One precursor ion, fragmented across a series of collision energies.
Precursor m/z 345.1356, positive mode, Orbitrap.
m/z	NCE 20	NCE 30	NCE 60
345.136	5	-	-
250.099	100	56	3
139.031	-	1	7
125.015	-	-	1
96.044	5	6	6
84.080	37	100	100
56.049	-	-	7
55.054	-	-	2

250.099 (C14H17ClNO+) rules the low-energy spectrum, and 84.080 (C5H10N+) rules the high-energy one.
1. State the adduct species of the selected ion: [M+H]+
2. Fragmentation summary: 250.099 C14H17ClNO+, 84.080 C5H10N+
3. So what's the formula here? C19H21ClN2O2
4. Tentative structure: O=C(CCc1cccc(Cl)c1)N1CCCC(Oc2ccncc2)C1
